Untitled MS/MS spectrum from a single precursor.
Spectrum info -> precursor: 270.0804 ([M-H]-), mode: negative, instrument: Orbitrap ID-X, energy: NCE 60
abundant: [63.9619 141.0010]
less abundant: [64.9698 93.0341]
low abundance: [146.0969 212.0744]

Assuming [M-H]-, subtracting the adduct gives 270.0804 + 1.0073 = 271.0877 Da for the neutral.
Candidates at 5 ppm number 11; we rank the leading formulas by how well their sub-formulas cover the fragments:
C12H17NO4S -0.6 ppm, 100%
C7H18ClN5O2S +2.6 ppm, 91%
C9H18FNO5S -4.8 ppm, 61%
C9H15F2NO6 +3.4 ppm, 30%
Scoring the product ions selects C12H17NO4S (mass error -0.6 ppm, RDBE 5).
Fragments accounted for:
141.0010 C6H5O2S-, loss of C6H11NO2
93.0341 C6H5O-, loss of C6H11NO3S
64.9698 HO2S-, loss of C12H15NO2
63.9619 O2S-, loss of C12H16NO2
Each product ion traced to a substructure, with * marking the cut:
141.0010 *S(=O)(=O)c1ccccc1
The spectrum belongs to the C12H17NO4S compound CC(C)CN(CC(=O)O)S(=O)(=O)c1ccccc1.
